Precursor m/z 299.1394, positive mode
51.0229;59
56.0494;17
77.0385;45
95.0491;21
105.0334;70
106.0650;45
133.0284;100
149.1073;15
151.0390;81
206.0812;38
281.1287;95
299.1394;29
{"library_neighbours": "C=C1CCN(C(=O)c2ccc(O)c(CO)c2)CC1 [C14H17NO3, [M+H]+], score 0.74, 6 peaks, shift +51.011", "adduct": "[M+H]+", "formula": "C17H18N2O3", "fragments": "281.1287 C17H17N2O2+, 151.0390 C8H7O3+, 133.0284 C8H5O2+", "groups": "carboxylic acid; tertiary amine; benzene ring; pyridine", "smiles": "c1(C(=O)O)cccc2c1OCCN(CCc1cccnc1)C2", "instrument": "Orbitrap ID-X, MSn scans merged into one pseudo-MS2", "collision_energy": "stepped or merged NCE 20/30/40/60"}
